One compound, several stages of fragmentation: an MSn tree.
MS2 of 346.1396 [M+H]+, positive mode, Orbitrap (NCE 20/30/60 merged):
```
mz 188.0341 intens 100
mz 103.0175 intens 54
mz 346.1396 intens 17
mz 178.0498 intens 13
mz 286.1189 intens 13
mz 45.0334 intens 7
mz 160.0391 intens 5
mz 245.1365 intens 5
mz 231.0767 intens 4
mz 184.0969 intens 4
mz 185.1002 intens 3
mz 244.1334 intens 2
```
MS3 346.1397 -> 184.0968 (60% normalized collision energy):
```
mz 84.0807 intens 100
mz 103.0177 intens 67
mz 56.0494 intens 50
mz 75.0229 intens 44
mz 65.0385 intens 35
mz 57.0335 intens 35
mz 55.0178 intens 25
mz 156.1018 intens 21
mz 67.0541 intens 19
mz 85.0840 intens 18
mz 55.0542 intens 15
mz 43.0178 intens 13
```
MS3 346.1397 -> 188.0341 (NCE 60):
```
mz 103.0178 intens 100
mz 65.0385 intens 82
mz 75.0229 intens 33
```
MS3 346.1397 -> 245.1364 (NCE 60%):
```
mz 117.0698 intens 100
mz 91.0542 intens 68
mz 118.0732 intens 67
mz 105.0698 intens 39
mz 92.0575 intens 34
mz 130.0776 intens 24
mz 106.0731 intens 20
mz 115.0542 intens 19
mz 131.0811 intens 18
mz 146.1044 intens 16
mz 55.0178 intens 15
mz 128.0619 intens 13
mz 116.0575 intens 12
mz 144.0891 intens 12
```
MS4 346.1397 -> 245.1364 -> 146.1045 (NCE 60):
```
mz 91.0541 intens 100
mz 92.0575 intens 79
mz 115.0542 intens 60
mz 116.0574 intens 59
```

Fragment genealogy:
C17H20N3O5+ -(C7H14N2O2)-> C10H6NO3+
Formula: C17H19N3O5
Smiles: COCC(=O)N1CCN(C(=O)c2ccc3c(c2)C(=O)N(C)C3=O)CC1
